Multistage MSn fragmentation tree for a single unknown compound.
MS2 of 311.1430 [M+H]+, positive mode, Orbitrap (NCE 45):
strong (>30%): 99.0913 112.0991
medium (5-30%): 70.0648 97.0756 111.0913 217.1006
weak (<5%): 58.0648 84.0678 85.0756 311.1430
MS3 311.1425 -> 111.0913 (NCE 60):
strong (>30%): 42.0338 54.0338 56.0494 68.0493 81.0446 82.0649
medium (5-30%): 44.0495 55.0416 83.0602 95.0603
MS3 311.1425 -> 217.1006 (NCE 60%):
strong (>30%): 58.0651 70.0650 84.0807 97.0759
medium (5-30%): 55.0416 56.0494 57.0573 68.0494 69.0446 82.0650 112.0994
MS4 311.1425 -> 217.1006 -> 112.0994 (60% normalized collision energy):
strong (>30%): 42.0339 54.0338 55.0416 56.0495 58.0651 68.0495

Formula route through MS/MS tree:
C15H23N2O3S+ -(C9H12O3S)-> C6H11N2+
C15H23N2O3S+ -(C6H6O)-> C9H17N2O2S+ -(C3H5O2S)-> C6H12N2+
Formula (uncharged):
C15H22N2O3S
Suggested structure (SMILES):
c1ccc(OCCN2CCN(S(=O)(=O)C3CC3)CC2)cc1
